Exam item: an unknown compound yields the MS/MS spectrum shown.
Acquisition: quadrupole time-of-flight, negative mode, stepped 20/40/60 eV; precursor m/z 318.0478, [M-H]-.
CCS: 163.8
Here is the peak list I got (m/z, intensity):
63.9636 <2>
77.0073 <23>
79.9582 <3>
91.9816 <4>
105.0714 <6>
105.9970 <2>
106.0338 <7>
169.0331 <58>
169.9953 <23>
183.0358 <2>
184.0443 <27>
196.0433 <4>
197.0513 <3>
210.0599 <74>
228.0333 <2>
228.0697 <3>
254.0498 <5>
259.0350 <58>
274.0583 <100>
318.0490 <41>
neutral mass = 319.0548
precursor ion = C12H16NO5S2-
fragments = 274.0583 C11H16NO3S2-, 210.0599 C10H12NO2S-, 169.0331 C8H9O2S-
neutral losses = CO2 (carbon dioxide) to 274.0583
formula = C12H17NO5S2
rdbe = 5
groups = carboxylic acid, sulfonamide, benzene ring
smiles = Cc1ccc(S(=O)(=O)NCCS(C)=O)c(C)c1C(=O)O
name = 3-[(2-methanesulfinylethyl)sulfamoyl]-2,6-dimethylbenzoic acid
